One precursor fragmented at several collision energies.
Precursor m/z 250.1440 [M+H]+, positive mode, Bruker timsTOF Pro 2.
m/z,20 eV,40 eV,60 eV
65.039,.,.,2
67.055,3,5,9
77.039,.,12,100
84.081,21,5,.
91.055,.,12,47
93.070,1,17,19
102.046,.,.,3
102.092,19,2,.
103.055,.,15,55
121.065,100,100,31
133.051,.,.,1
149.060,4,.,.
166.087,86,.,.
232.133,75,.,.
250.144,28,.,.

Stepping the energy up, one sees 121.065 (C8H9O+) lose its lead to 77.039 (C6H5+).
1. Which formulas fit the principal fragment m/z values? 232.133 C14H18NO2+, 166.087 C9H12NO2+, 121.065 C8H9O+, 103.055 C8H7+, 102.092 C5H12NO+, 93.070 C7H9+, 91.055 C7H7+, 84.081 C5H10N+
2. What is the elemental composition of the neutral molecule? C14H19NO3
3. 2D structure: CC(C(=O)NC1CCC(O)C1)c1cccc(O)c1
